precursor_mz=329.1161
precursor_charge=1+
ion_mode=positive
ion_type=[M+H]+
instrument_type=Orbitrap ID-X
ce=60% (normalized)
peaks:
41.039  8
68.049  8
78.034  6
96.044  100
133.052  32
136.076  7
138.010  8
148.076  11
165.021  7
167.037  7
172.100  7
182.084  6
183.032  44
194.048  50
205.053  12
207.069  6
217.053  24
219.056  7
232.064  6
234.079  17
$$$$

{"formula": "C17H17ClN4O", "groups": "aniline nitrogen, nitrile, pyridine, aryl chloride", "smiles": "Cc1nc(N2CC(COc3cccnc3)C2)c(C#N)c(C)c1Cl"}
